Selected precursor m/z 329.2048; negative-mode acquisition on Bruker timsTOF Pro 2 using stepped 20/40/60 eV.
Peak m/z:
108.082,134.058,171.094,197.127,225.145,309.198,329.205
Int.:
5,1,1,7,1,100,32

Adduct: [M-H]-
Candidate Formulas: C17H28F2N2O2 (+0.6 ppm), C12H26N8O3 (-2.2 ppm), C20H27FN2O (+4.0 ppm); 18 CHNOPSFCl formulas within 10 ppm
Formula: C17H28F2N2O2
Fragments: 309.198 C17H26FN2O2-, 108.082 C7H10N-
Smiles: O=C(NCC1CCC(F)(F)CC1)NC1CCOC2(CCCC2)C1
